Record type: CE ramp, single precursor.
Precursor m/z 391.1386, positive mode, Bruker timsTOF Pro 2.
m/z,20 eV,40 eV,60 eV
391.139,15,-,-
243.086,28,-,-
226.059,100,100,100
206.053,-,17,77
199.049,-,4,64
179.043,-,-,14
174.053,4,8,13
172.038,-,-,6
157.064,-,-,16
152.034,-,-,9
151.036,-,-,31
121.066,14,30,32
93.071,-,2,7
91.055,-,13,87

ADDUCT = [M+H]+
FRAGMENTS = 243.086 C10H10F3N4+, 226.059 C10H7F3N3+, 174.053 C8H7F3N+
FORMULA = C19H17F3N4O2
SMILES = c1(OC)ccccc1CC(=O)NC(c1cccc(C(F)(F)F)c1)c1nnc[nH]1
